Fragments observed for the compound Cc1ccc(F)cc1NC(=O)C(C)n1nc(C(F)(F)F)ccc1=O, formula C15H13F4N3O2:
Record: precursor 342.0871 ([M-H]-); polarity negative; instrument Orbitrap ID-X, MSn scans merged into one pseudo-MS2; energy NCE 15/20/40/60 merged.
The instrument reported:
strong (>30%): 149.0094 191.0429
medium (5-30%): 41.9984 [CNO-] 68.9957 [CF3-] 129.0033 [C5HF2NO-] 79.0064 [C4HNO-]
weak (<5%): 121.0406 [C6H5N2O-] 151.0313 [C7H4FN2O-]
